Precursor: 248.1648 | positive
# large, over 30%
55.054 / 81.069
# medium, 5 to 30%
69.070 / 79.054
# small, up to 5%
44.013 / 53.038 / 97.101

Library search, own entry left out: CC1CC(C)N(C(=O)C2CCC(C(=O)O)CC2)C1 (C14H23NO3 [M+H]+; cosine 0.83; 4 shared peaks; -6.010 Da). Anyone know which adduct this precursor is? [M+H-H2O]+. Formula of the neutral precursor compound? C15H23NO3. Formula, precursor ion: C15H22NO2+. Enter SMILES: CC1CCC(NC(=O)C2CC=CCC2C(=O)O)CC1. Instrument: Orbitrap ID-X. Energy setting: 60% (normalized).
